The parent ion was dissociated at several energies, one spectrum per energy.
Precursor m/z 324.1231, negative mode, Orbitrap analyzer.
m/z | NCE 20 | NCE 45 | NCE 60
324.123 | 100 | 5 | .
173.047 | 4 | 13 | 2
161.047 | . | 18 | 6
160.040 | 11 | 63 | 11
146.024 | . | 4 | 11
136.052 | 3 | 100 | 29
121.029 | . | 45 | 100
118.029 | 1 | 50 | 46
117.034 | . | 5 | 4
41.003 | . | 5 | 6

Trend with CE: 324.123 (C19H18NO4-) dominant early, 121.029 (C7H5O2-) dominant late.
adduct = [M-H]-
fragments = 173.047 C10H7NO2-, 161.047 C9H7NO2-, 160.040 C9H6NO2-, 136.052 C8H8O2-, 121.029 C7H5O2-
formula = C19H19NO4
smiles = COc1cc(CCNc2cc(=O)oc3ccccc23)ccc1OC
